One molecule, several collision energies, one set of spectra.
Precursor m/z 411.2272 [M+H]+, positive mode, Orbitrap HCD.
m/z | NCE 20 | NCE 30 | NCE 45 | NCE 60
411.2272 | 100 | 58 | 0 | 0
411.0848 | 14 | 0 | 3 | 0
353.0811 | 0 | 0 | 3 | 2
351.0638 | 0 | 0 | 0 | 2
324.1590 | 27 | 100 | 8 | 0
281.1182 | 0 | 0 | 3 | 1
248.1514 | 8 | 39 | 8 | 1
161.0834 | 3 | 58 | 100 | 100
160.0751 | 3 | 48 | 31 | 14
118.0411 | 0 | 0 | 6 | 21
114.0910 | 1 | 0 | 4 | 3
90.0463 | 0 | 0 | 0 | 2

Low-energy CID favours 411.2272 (C24H31N2O4+), whereas high-energy CID favours 161.0834 (C10H11NO+).
formula	C24H30N2O4
smiles	CC1(C)Cc2cccc(OCc3ccc(C(=O)NCCN4CCOCC4)cc3)c2O1
